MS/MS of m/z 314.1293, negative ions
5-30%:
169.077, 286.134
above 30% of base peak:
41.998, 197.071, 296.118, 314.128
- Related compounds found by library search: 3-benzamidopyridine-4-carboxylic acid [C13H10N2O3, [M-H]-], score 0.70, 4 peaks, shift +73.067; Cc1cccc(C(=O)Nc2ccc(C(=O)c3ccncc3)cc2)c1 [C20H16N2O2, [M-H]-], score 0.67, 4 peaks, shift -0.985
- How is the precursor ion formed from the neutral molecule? [M-H]-
- Possible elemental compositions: C10H15F2N9O (-0.6 ppm), C12H18F5N3O (-1.4 ppm), C20H17N3O (-1.9 ppm), C10H23FN3O5P (+2.0 ppm), C9H19F2N5O5 (+3.7 ppm); 16 CHNOPSFCl formulas within 5 ppm
- Composition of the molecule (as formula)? C20H17N3O
- Fragment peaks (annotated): 296.118 C20H14N3-, 286.134 C19H16N3-, 41.998 CNO-
- What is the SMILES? Cc1cc(C)c2[nH]c(=O)c(-c3[nH]cnc3-c3ccccc3)cc2c1
- What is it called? DIPQUO
- Which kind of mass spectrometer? Orbitrap ID-X
- Collision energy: NCE 60%
